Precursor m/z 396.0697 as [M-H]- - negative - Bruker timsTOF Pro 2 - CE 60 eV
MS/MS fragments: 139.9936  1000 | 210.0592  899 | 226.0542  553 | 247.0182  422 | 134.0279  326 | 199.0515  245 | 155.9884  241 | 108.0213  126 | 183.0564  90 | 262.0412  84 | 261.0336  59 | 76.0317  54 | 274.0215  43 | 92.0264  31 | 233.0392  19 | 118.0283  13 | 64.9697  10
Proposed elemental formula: C16H19N3O5S2
SMILES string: COc1ccc(NS(=O)(=O)c2ccc(S(=O)(=O)N3CCCC3)cc2)cn1
